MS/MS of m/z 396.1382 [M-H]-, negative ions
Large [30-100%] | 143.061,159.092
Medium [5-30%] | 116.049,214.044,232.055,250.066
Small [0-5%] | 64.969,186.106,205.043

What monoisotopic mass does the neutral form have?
397.1460
Proposed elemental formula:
C21H23N3O3S
Formula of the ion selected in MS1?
C21H22N3O3S-
Which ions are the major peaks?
232.055 C11H10N3OS-, 214.044 C11H8N3S-, 159.092 C10H11N2-, 143.061 C9H7N2-, 116.049 C8H6N-
SMILES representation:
O1CCc2cc(CCS(=O)(=O)NC(C)c3cccc(-n4cccn4)c3)ccc21
Which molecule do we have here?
2-(2,3-dihydro-1-benzofuran-5-yl)-N-{1-[3-(1H-pyrazol-1-yl)phenyl]ethyl}ethane-1-sulfonamide
MS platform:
Bruker timsTOF Pro 2
Which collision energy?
40 eV
Collision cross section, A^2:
198.4
